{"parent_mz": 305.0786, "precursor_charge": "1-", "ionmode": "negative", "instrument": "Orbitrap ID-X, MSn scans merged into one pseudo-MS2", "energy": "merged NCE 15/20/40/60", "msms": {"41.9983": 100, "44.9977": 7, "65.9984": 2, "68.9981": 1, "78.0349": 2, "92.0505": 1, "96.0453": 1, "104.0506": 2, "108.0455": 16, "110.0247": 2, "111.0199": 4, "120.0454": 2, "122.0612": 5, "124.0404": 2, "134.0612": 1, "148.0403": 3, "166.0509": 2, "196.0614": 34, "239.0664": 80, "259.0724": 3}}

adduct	[M+HCOO]-
candidate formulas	C6H18ClN4O3P (-0.4 ppm), C10H13FN2O5 (-1.7 ppm), C9H19F2O2PS (-2.9 ppm); 13 CHNOPSFCl formulas within 5 ppm
formula	C10H13FN2O5
precursor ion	C11H14FN2O7-
fragments	239.0664 C10H11N2O5-; 196.0614 C9H10NO4-; 111.0199 C4H3N2O2-; 41.9983 CNO-
rdbe	5
class	Pyrimidine nucleosides / Pyrimidine 2-deoxyribonucleosides
smiles	CC1(F)C(O)C(CO)OC1n1ccc(=O)[nH]c1=O
